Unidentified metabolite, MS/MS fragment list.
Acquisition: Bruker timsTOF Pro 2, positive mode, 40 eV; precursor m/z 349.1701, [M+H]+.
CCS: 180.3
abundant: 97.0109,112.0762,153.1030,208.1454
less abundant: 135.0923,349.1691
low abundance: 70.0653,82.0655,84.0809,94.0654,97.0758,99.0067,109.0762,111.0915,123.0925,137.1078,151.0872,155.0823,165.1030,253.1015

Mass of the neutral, [M+H]+ basis: 349.1701 - 1.0073 = 348.1628 Da
Accurate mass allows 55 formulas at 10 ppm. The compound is C17H24N4O2S (+2.4 ppm, 8 rings plus double bonds).
Major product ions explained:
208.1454 C11H18N3O+, loss of C6H7NOS
153.1030 C8H13N2O+, loss of C9H12N2OS
135.0923 C8H11N2+, loss of C9H14N2O2S
112.0762 C6H10NO+, loss of C11H15N3OS
109.0762 C6H9N2+, loss of C11H16N2O2S
97.0109 C5H5S+, loss of C12H20N4O2
70.0653 C4H8N+, loss of C13H17N3O2S
Pretty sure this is Cc1cc(C)n(CC2CN(CC(=O)NCc3cccs3)CCO2)n1 - formula checks out as C17H24N4O2S.
